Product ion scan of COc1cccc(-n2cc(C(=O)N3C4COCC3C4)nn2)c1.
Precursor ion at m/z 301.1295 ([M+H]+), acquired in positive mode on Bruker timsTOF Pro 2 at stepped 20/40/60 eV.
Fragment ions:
No.	Product m/z	I	label
1	174.055	100
2	146.060	26
3	301.130	25	C15H17N4O3+
4	131.037	21	C6H3N4+
5	159.032	21	C7H3N4O+
6	119.049	19
7	77.039	15	C6H5+
8	92.026	9
Collision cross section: 171.9
